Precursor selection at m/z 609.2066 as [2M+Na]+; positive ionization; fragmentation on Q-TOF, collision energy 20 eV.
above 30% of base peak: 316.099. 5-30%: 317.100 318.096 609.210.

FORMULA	C15H19NO3S
PRECURSOR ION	C30H38N2NaO6S2+
